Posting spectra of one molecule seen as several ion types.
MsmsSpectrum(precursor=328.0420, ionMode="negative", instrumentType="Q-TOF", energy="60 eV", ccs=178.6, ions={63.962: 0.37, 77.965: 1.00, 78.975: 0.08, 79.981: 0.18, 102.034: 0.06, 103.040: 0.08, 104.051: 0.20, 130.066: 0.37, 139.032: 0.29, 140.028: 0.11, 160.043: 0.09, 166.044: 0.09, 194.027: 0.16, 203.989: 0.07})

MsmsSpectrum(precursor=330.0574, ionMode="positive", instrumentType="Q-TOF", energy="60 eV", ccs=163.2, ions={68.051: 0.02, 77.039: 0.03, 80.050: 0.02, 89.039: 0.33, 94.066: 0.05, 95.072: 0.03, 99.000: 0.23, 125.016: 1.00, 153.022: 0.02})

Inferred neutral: 329.0493 from 328.0420 as [M-H]-; 329.0501 from 330.0574 as [M+H]+
Question: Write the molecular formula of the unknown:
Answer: C14H16ClNO4S
Question: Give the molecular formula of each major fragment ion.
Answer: from the [M+H]+ precursor, 125.016 C7H6Cl+, 94.066 C6H8N+, 89.039 C7H5+, 77.039 C6H5+
Question: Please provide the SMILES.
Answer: Cc1ccc(Cl)c(S(=O)(=O)N2C3CCC2C(C(=O)O)C3)c1
